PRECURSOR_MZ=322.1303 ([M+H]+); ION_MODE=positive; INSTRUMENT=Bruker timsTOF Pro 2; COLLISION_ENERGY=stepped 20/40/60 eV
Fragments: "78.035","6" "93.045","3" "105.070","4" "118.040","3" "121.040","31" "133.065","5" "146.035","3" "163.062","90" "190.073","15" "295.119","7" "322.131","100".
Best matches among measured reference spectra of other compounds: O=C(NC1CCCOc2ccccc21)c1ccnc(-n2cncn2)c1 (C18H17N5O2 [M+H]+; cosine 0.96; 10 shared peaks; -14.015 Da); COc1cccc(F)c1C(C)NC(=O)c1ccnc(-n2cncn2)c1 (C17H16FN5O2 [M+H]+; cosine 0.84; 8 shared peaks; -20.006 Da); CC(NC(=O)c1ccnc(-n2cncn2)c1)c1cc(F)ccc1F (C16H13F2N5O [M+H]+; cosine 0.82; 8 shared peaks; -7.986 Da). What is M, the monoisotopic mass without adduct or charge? 321.1226. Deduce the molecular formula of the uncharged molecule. C17H15N5O2. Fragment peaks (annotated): 190.073 C8H8N5O+; 133.065 C9H9O+; 121.040 C6H5N2O+; 105.070 C8H9+; 78.035 C5H4N+. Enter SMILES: O=C(NC1CCOc2ccccc21)c1ccnc(-n2cncn2)c1.
